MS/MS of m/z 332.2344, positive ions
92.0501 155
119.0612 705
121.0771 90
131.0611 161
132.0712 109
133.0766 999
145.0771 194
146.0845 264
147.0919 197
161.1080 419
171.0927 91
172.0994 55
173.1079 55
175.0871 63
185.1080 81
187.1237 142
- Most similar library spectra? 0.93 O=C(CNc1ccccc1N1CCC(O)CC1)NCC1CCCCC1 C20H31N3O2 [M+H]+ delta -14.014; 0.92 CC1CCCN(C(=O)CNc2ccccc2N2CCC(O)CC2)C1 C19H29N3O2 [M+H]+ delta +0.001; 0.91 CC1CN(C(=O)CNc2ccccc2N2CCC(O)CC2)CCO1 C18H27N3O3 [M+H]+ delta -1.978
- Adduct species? [M+H]+
- What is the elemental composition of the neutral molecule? C19H29N3O2
- Fragment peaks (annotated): 161.1080 C10H13N2+; 147.0919 C9H11N2+; 146.0845 C9H10N2+; 133.0766 C8H9N2+; 119.0612 C7H7N2+
- Substructure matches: amide, alcohol, aniline nitrogen, benzene ring, piperidine
- What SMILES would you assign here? c1cccc(NCC(=O)N2CCCCC2C)c1N1CCC(O)CC1
- Instrument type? Bruker timsTOF Pro 2
- Collision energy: 60 eV
- Collision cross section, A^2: 180.5
